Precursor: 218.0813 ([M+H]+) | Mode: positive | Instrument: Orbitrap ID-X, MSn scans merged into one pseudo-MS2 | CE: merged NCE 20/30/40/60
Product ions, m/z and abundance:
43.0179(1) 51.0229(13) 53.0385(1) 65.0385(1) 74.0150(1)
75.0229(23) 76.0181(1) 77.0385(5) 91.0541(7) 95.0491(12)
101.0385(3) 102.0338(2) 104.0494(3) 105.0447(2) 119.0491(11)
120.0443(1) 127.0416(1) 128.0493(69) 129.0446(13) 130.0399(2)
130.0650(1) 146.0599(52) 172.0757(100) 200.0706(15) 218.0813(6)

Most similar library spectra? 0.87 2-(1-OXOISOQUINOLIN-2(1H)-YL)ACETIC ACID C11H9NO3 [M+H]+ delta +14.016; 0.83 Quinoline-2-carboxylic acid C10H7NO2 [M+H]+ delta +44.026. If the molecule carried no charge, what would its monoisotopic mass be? 217.0739. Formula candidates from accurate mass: C12H11NO3 (+0.6 ppm), C10H13F2NS (+1.6 ppm), C7H14F3NOS (-3.7 ppm), C7H12ClN5O (+4.5 ppm), C9H12FNO4 (-4.7 ppm). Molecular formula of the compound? C12H11NO3. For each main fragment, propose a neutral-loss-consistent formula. 200.0706 C12H10NO2+, 172.0757 C11H10NO+, 146.0599 C9H8NO+, 128.0493 C9H6N+, 77.0385 C6H5+. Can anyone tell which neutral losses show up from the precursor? H2O (water) to 200.0706; CH2O2 (formic acid (or H2O + CO)) to 172.0757. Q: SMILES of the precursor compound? CC(C(=O)O)n1ccc2ccccc2c1=O.
